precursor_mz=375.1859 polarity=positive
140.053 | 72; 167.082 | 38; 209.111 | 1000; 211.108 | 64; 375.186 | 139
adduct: [M+H]+
neutral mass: 374.1776
formula: C19H26N4O2S
precursor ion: C19H27N4O2S+
fragments: 209.111 C11H17N2S+, 167.082 C8H11N2O2+, 140.053 C7H10NS+
groups: amide; tertiary amine; pyridine; pyrrolidine; thiazole
smiles: N(Cc1cc(OC2CCN(Cc3csc(CCC)n3)C2)ccn1)C(C)=O
instrument: Bruker timsTOF Pro 2
collision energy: 20 eV
ccs: 188.6
